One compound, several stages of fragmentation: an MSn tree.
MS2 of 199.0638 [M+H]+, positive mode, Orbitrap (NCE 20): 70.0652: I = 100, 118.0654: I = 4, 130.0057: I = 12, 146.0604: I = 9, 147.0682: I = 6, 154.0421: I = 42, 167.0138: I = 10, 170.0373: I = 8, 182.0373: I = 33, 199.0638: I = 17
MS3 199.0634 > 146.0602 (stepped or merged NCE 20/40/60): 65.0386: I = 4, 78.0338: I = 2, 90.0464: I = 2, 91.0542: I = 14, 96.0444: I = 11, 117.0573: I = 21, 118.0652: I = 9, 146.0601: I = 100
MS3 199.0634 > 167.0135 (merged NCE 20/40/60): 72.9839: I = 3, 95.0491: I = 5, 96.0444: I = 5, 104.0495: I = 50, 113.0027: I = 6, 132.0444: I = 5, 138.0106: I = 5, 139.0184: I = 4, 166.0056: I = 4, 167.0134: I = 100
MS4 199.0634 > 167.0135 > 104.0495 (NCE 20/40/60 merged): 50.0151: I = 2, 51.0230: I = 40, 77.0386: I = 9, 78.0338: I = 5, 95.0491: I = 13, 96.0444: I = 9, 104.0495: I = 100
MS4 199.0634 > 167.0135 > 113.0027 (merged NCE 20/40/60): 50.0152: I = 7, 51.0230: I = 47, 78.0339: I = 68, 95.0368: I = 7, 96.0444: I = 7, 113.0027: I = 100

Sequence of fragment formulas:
C9H12ClN2O+ -(ClH4N)-> C9H8NO+
C9H12ClN2O+ -(CH6N)-> C8H6ClNO+ -(CClO)-> C7H6N+
{"formula": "C9H11ClN2O", "smiles": "Clc1ccc(OCC2CCN2)cn1", "name": "Tebanicline"}
